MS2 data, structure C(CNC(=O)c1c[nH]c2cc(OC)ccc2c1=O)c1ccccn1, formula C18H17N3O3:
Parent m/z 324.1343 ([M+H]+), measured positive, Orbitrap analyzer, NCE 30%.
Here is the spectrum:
106.065=1.00 = C7H8N+ / 123.092=0.89 = C7H11N2+ / 202.050=0.15 = C11H8NO3+ / 219.077=0.17 = C11H11N2O3+ / 231.077=0.02 = C12H11N2O3+ / 324.134=0.23 = C18H18N3O3+
